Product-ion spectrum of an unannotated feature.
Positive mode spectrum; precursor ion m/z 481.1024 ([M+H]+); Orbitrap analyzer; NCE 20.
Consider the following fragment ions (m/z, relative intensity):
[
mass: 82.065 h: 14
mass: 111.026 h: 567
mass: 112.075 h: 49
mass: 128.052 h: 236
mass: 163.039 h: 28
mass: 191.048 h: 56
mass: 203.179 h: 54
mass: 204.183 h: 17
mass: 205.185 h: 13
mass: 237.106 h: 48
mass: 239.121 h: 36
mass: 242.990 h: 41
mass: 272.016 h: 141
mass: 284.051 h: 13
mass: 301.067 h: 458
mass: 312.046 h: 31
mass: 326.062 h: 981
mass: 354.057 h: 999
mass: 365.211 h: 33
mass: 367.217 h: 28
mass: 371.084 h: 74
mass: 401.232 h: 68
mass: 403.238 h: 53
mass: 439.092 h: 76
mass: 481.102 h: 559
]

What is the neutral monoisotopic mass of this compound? 480.0960. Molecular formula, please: C20H24N4O4S3. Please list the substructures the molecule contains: amide, sulfonamide, piperidine, thiophene. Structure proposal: Cc1nc(-c2cc(S(=O)(=O)N3CCC(C(=O)NCCc4cccs4)CC3)c(C)s2)no1.
